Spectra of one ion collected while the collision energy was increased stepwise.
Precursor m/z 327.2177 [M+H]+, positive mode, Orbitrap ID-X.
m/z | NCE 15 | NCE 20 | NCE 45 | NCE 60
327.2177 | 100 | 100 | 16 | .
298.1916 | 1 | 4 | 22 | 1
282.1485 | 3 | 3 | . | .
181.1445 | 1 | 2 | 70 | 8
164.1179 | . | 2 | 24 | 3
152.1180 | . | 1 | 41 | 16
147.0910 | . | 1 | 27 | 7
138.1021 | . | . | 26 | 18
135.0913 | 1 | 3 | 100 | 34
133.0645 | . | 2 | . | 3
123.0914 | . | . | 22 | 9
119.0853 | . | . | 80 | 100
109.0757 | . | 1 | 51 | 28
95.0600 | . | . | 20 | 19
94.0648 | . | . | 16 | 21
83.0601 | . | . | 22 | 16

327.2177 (C19H27N4O+) is most intense at low collision energy but is overtaken by 119.0853 (C9H11+) at high collision energy.
- What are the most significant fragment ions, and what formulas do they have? 298.1916 C18H24N3O+, 181.1445 C9H17N4+, 164.1179 C9H14N3+, 152.1180 C8H14N3+, 147.0910 C9H11N2+, 138.1021 C7H12N3+, 135.0913 C8H11N2+, 123.0914 C7H11N2+
- Formula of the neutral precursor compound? C19H26N4O
- SMILES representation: CCc1cccc(CC(=O)NCC2CNCC2c2cncn2C)c1
